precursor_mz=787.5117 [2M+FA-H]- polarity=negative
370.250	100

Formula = C22H33N3O2
Instrument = Bruker timsTOF Pro 2
Collision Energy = 60 eV
